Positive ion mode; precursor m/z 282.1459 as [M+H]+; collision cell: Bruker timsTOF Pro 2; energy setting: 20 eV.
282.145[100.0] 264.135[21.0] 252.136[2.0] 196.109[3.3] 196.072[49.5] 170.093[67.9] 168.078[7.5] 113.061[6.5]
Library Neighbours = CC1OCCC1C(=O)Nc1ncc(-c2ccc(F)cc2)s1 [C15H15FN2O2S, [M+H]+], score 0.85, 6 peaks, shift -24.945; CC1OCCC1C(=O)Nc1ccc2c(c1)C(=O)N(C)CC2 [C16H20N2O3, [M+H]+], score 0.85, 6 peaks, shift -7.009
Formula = C13H19N3O4
Fragments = 264.135 C13H18N3O3+; 196.072 C8H10N3O3+; 170.093 C7H12N3O2+
Neutral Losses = H2O (water) to 264.135
Name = 5-[1-(2-methyloxolane-3-carbonyl)piperidin-4-yl]-2,3-dihydro-1,3,4-oxadiazol-2-one
Smiles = C1CC(c2n[nH]c(=O)o2)CCN1C(=O)C1CCOC1C
